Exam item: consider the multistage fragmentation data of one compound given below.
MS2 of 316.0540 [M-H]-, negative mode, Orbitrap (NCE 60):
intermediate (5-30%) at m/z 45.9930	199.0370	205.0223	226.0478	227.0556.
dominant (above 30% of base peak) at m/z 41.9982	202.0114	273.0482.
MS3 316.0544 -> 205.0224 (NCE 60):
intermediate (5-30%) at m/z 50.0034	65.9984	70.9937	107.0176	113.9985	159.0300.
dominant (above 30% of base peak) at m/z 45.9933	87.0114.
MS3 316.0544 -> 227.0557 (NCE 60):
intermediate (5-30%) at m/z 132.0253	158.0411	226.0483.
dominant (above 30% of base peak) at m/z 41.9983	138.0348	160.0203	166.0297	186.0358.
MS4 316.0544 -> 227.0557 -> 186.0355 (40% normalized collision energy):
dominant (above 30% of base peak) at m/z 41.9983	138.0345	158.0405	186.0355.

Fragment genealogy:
C12H9F3N3O4- -(CHN2O3)-> C11H8F3NO- -(F2H3)-> C11H5FNO-
Q: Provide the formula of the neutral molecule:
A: C12H10F3N3O4
Q: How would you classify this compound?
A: Azolidines / Imidazolidines
Q: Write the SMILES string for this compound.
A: CC1(C)NC(=O)N(c2ccc([N+](=O)[O-])c(C(F)(F)F)c2)C1=O
Q: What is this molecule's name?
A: nilutamide
